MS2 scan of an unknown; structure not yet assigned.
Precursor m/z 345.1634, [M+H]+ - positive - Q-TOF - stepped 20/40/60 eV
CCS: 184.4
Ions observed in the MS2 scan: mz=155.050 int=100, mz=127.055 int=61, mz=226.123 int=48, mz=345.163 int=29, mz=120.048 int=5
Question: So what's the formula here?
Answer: C19H24N2O2S
Question: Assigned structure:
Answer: CC(C)(CNC(=O)c1cccc2ccccc12)N1CCS(=O)CC1
